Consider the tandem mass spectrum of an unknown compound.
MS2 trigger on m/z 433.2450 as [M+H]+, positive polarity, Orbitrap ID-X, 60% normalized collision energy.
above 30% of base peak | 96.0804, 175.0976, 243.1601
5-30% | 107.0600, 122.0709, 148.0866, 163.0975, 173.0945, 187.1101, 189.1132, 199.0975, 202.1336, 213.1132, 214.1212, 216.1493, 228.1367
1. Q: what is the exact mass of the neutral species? 432.2386
2. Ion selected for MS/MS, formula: C23H29N8O+
3. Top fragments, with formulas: 243.1601 C14H19N4+, 175.0976 C9H11N4+, 96.0804 C6H10N+
4. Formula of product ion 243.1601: C14H19N4+
5. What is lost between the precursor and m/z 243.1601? C9H10N4O
6. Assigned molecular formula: C23H28N8O
7. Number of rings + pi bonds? 14
8. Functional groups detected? aniline nitrogen; piperidine; pyrazole; pyrimidine
9. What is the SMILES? c1(C)cc(C)nn1-c1cc(OCC2CCN(c3cc(C)nc4cc(C)nn34)CC2)ncn1
